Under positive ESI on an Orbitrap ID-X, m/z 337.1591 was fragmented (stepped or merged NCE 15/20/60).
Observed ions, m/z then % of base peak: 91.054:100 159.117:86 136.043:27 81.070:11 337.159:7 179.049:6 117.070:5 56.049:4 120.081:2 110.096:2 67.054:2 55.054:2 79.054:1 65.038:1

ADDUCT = [M+H]+
NEUTRAL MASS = 336.1508
PRECURSOR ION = C17H25N2O3S+
FRAGMENTS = 179.049 C5H11N2O3S+; 159.117 C12H15+; 136.043 C4H10NO2S+; 91.054 C7H7+; 81.070 C6H9+
DIAGNOSTIC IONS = 91.054 = benzyl/tropylium
FORMULA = C17H24N2O3S
RDBE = 7
GROUPS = urea; benzene ring
SMILES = O=C(NC(c1ccccc1)C1CCCC1)N1CCS(=O)(=O)CC1
